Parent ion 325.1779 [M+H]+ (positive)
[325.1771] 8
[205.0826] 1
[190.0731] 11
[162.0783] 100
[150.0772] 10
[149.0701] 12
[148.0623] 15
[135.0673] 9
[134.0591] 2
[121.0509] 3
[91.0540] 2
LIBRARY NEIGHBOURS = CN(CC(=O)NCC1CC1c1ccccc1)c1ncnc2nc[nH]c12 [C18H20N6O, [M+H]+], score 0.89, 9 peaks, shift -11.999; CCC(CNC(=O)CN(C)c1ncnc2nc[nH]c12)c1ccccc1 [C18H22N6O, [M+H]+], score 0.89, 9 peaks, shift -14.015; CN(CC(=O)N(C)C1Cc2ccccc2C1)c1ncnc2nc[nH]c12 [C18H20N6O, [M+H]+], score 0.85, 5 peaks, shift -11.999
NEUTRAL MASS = 324.1699
FORMULA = C17H20N6O
PRECURSOR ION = C17H21N6O+
FRAGMENTS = 190.0731 C8H8N5O+; 162.0783 C7H8N5+; 150.0772 C6H8N5+; 148.0623 C6H6N5+; 121.0509 C5H5N4+
SMILES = CC(CNC(=O)CN(C)c1ncnc2nc[nH]c12)c1ccccc1
INSTRUMENT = Bruker timsTOF Pro 2
COLLISION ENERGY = 40 eV
CCS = 180.2
